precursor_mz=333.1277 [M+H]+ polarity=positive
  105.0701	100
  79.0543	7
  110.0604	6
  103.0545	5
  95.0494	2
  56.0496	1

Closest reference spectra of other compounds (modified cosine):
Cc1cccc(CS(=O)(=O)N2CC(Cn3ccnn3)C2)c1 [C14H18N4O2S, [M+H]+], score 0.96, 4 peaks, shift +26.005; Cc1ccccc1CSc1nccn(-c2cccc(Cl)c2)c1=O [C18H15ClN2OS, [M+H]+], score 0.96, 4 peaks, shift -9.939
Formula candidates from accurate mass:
C9H22ClFN6O2S (+2.0 ppm), C17H20N2O3S (+2.9 ppm), C16H22ClFO4 (+4.1 ppm), C9H24N4O5S2 (+4.9 ppm); 36 CHNOPSFCl formulas within 5 ppm
Formula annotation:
C17H20N2O3S
Annotate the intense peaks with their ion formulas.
110.0604 C6H8NO+, 105.0701 C8H9+, 79.0543 C6H7+
Which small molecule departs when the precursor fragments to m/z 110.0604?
C11H13NO2S
functional_groups:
sulfonamide, benzene ring, pyridine
SMILES:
Cc1cc(OC2CN(S(=O)(=O)CCc3ccccc3)C2)ccn1
Name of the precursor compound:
2-methyl-4-{[1-(2-phenylethanesulfonyl)azetidin-3-yl]oxy}pyridine
MS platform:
Orbitrap ID-X
CE:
60% (normalized)
